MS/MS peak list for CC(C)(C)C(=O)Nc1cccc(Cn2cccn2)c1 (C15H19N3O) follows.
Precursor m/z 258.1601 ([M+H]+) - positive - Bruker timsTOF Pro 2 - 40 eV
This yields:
30-100%: 106.065 [C7H8N+], 190.123 [C12H16NO+]
5-30%: 77.038 [C6H5+], 79.054 [C6H7+], 91.054 [C7H7+], 107.049, 134.060 [C8H8NO+], 147.105 [C10H13N+], 175.099 [C11H13NO+]
0-5%: 105.058 [C7H7N+], 116.049 [C8H6N+]
Ion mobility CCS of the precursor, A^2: 159.8
